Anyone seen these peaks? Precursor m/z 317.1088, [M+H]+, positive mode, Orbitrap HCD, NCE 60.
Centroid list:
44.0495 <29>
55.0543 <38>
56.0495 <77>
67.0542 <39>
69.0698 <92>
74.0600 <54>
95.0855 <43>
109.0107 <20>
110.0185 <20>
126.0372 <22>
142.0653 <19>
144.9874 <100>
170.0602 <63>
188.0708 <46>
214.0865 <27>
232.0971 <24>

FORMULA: C14H21ClN2O2S
SMILES: CC1(C)CC(NC(=O)NCCc2ccc(Cl)s2)CCO1
